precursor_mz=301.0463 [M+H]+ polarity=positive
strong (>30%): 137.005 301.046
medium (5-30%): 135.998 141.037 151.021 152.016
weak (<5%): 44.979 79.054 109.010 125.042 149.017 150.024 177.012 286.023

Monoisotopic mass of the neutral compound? 300.0391. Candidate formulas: C15H12N2OS2 (-0.3 ppm), C6H12F4N2O5S (-4.3 ppm), C8H10F2N2O8 (-5.0 ppm); 34 CHNOPSFCl formulas within 5 ppm. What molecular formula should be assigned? C15H12N2OS2. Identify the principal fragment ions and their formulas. 286.023 C14H10N2OS2+; 152.016 C7H6NOS+; 151.021 C8H7OS+; 137.005 C7H5OS+; 135.998 C7H4OS+. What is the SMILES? CSc1cccc(C(=O)Nc2ccc3scnc3c2)c1. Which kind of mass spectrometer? Orbitrap ID-X. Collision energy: merged NCE 20/45/60.
